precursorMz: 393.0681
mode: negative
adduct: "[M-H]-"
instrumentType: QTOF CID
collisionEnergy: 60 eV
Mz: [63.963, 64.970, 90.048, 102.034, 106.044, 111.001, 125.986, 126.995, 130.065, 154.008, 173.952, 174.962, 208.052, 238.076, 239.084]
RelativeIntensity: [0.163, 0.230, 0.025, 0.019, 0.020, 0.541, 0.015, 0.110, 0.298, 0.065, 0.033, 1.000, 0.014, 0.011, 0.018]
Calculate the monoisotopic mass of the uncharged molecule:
394.0754
Formula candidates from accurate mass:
C18H19ClN2O4S (-0.1 ppm), C14H9F3N8O3 (+1.0 ppm), C14H23N2O5PS2 (-8.2 ppm), C16H20F2O5S2 (+8.5 ppm); 213 CHNOPSFCl formulas within 10 ppm
Formula:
C18H19ClN2O4S
Elemental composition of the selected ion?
C18H18ClN2O4S-
Annotate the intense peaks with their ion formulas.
174.962 C6H4ClO2S-; 130.065 C9H8N-; 111.001 C6H4Cl-; 64.970 HO2S-; 63.963 O2S-
SMILES:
O=C(O)c1ccc(CN2CCN(S(=O)(=O)c3cccc(Cl)c3)CC2)cc1
